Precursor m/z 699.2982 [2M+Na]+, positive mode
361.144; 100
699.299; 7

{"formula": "C19H19FN4O", "fragments": "361.144 C19H19FN4NaO+", "instrument": "Bruker timsTOF Pro 2", "collision_energy": "stepped 20/40/60 eV", "ccs": "251.4"}
